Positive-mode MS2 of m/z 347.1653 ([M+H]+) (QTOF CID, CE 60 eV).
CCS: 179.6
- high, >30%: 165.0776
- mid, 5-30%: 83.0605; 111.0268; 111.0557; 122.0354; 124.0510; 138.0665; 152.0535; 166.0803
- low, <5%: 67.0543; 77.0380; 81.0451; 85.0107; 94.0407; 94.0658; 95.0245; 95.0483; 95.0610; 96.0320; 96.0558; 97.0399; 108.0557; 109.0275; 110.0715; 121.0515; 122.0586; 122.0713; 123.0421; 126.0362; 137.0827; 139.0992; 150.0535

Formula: C16H22N6OS
Smiles: Cc1nc2c(s1)C(N(C)C(=O)Nc1cncnc1N(C)C)CCC2
